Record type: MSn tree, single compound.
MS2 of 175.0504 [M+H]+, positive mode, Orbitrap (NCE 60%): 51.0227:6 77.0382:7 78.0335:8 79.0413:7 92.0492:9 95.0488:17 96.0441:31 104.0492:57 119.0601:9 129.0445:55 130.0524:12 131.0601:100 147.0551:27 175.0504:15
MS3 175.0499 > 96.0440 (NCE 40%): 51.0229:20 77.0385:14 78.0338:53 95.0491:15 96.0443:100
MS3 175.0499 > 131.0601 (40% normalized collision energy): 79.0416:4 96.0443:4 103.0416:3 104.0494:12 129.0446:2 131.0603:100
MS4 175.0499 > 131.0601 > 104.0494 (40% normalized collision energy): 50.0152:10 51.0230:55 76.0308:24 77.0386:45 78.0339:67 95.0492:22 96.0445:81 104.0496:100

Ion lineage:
C9H7N2O2+ -(CO2)-> C8H7N2+ -(CHN)-> C7H6N+
Which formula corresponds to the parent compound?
C9H6N2O2
Identified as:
1,7-NAPHTHYRIDINE-3-CARBOXYLIC ACID
Report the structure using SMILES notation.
O=C(O)c1cnc2cnccc2c1
